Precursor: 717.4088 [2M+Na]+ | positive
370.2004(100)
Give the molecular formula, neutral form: C20H29NO4
Parent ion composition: C40H58N2NaO8+
Which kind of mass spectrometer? Bruker timsTOF Pro 2
Energy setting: stepped 20/40/60 eV
Collision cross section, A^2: 272.6
